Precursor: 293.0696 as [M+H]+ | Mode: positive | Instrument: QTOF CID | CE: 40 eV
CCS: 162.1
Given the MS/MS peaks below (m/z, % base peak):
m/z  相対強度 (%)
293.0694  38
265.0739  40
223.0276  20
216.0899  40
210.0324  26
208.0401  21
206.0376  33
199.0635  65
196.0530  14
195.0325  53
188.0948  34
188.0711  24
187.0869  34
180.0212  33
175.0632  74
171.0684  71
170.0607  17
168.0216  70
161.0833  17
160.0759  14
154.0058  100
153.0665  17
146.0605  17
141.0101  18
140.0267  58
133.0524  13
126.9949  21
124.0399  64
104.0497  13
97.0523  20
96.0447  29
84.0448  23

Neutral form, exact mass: 292.0615. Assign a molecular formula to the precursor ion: C14H14ClN2O3+. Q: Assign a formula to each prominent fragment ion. 265.0739 C13H14ClN2O2+; 216.0899 C12H12N2O2+; 188.0948 C11H12N2O+; 187.0869 C11H11N2O+; 168.0216 C8H7ClNO+; 154.0058 C7H5ClNO+; 140.0267 C7H7ClN+; 124.0399 C6H6NO2+. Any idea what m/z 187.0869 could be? C11H11N2O+. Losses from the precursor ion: CO (carbon monoxide) to 265.0739. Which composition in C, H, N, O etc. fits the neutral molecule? C14H13ClN2O3. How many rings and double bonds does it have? 9. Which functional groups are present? amide, benzene ring, aryl chloride. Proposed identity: 6-chloro-4-(2,4-dimethyl-1,3-oxazole-5-carbonyl)-3,4-dihydro-2H-1,4-benzoxazine. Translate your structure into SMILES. Cc1nc(C)c(C(=O)N2CCOc3ccc(Cl)cc32)o1.
